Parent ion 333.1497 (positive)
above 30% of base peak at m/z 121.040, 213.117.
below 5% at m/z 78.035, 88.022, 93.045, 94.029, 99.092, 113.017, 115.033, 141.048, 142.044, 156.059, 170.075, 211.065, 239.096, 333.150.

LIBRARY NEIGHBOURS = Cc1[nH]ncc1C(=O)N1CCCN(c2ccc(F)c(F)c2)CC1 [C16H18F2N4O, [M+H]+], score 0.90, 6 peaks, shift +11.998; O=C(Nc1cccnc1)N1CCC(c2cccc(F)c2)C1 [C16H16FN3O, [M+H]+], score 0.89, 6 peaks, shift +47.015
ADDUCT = [M+H]+
FORMULA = C15H20N6OS
FRAGMENTS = 213.117 C9H17N4S+; 121.040 C6H5N2O+; 115.033 C4H7N2S+
SMILES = CCc1nsc(N2CCCN(C(=O)Nc3cccnc3)CC2)n1
INSTRUMENT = Bruker timsTOF Pro 2
COLLISION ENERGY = 20/40/60 eV combined
CCS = 173.9
